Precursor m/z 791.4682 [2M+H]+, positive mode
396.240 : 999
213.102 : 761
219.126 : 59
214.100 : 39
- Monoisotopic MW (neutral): 395.2321
- Formula: C22H29N5O2
- Chemical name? 2-[4-(1-benzyl-3,5-dimethyl-1H-pyrazole-4-carbonyl)piperazin-1-yl]-N-cyclopropylacetamide
- In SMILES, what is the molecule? Cc1nn(Cc2ccccc2)c(C)c1C(=O)N1CCN(CC(=O)NC2CC2)CC1
- MS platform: Bruker timsTOF Pro 2
- Which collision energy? 20/40/60 eV combined
- Collision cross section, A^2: 287.3
